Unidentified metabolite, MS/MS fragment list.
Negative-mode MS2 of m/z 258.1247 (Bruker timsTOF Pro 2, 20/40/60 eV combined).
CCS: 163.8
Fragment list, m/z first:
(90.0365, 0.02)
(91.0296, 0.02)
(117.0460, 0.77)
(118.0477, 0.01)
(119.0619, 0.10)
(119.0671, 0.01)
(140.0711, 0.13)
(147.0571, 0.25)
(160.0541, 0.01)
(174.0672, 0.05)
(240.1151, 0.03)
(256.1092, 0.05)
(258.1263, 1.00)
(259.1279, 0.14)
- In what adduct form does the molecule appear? [M-H]-
- Top-ranked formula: C14H17N3O2
- SMILES: O=C(NCC(O)C1CCC1)c1ccc2nccn2c1
- Known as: N-(2-cyclobutyl-2-hydroxyethyl)imidazo[1,2-a]pyridine-6-carboxamide
